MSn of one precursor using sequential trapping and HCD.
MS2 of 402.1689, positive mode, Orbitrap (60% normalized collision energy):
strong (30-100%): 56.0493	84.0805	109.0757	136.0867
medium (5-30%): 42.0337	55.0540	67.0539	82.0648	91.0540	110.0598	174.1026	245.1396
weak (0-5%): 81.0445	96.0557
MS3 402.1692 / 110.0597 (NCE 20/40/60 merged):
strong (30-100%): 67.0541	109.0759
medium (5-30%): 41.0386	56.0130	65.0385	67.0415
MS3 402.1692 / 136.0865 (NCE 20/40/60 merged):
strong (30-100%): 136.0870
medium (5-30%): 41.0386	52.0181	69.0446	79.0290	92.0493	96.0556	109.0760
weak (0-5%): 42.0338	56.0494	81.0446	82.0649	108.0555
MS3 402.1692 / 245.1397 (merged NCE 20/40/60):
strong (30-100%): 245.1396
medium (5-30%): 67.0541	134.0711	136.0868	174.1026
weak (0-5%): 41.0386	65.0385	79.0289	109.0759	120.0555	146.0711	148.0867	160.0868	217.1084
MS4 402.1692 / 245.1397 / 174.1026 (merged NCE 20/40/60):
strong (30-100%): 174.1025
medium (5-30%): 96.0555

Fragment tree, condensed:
C20H25ClN5O2+, minus C14H17ClN4O gives C6H8NO+
C20H25ClN5O2+, minus C13H15ClN2O2 gives C7H10N3+
C20H25ClN5O2+, minus C7H8ClNO gives C13H17N4O+, minus C3H5NO gives C10H12N3+
How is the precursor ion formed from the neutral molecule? [M+H]+. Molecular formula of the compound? C20H24ClN5O2. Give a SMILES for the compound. COc1ccc(Cl)cc1NC(=O)N1CCC(N(c2ccncn2)C2CC2)CC1.
